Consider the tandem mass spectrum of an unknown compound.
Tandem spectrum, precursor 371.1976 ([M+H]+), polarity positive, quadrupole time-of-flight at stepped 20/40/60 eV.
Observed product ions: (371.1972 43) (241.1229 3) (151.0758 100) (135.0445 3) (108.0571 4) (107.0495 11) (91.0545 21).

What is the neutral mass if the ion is [M+H]+? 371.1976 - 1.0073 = 370.1903 Da.
Taking C21H26N2O4 from the 60 candidates at 10 ppm (+2.9 ppm error, RDBE 10).
Interpretation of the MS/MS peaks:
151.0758 C9H11O2+, loss of C12H16N2O2
135.0445 C8H7O2+, loss of C13H20N2O2
108.0571 C7H8O+, loss of C14H19N2O3
107.0495 C7H7O+, loss of C14H20N2O3; hydroxybenzyl
91.0545 C7H7+, loss of C14H20N2O4; benzyl/tropylium
Parts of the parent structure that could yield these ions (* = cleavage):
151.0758 *Cc1ccc(OC)c(OC)c1
135.0445 *c1ccc(OC)c(OC)c1
91.0545 *Cc1ccccc1
ID: COc1ccc(CNC(=O)C2(O)CCN(Cc3ccccc3)C2)cc1OC  FORMULA: C21H26N2O4
